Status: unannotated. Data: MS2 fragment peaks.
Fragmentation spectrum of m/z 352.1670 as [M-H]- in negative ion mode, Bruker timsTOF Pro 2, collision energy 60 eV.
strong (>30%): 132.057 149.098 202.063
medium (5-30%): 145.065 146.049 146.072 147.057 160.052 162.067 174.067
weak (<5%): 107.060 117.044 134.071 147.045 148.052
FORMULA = C20H23N3O3
SMILES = Cc1ccnc2c1NC(=O)CN2C(=O)COc1ccccc1C(C)(C)C
